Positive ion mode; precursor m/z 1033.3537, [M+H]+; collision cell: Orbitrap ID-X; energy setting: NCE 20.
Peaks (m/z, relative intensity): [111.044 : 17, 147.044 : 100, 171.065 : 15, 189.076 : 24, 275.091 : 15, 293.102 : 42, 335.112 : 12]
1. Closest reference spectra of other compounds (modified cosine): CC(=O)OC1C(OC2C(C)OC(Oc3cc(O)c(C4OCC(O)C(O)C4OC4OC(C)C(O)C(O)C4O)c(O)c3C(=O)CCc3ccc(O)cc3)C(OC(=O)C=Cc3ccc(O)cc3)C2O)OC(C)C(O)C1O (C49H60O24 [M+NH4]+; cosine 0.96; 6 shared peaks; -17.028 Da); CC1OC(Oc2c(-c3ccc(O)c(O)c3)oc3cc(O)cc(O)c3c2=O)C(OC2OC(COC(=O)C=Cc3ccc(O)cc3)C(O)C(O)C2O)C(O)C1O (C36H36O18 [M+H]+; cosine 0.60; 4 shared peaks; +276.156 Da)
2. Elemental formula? C49H60O24
3. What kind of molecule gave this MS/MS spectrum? Carbohydrates and carbohydrate conjugates
4. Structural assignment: CC(=O)OC1C(C)OC(OC2C(C)OC(OC3C(C)OC(c4c(O)cc(OC5OC(CO)C(O)C5O)c(C(=O)CCc5ccc(O)cc5)c4O)C(O)C3O)C(O)C2OC(=O)C=Cc2ccc(O)cc2)C(O)C1O
